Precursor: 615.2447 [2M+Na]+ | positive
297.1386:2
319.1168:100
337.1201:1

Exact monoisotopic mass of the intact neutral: 296.1273. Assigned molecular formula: C16H16N4O2. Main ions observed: 319.1168 C16H16N4NaO2+. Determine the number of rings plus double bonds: 11. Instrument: Bruker timsTOF Pro 2. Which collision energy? 20 eV. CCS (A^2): 228.2.
